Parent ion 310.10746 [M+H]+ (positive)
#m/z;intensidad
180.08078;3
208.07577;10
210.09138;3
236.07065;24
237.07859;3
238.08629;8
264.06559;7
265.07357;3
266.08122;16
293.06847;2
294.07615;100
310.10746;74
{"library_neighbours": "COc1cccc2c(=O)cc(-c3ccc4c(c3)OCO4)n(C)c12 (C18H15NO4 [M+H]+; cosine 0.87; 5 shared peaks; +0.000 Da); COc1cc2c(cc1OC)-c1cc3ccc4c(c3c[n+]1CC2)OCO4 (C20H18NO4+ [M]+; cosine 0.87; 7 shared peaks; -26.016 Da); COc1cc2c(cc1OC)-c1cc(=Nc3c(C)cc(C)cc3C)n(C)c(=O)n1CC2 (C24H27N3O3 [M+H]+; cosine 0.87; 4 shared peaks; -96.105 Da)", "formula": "C18H15NO4", "smiles": "O(C)C(=O)c1ccccc1NC(=O)c1oc2ccccc2c1C", "instrument": "Orbitrap ID-X, MSn scans merged into one pseudo-MS2", "collision_energy": "merged NCE 20/40/60"}
